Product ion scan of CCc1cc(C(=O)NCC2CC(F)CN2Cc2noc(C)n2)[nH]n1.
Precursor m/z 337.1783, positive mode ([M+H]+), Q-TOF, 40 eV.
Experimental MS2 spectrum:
```text
80.0505 / 26;
82.0659 / 45 "C5H8N+";
94.0659 / 501;
102.0722 / 97 "C5H9FN+";
114.0720 / 382 "C6H9FN+";
123.0560 / 1000;
131.0986 / 37 "C6H12FN2+";
136.0874 / 22 "C7H10N3+";
156.0934 / 74 "C7H11FN3+";
198.1043 / 39 "C9H13FN3O+";
224.1201 / 308 "C11H15FN3O+";
253.1469 / 27 "C12H18FN4O+"
```
Collision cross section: 180.6
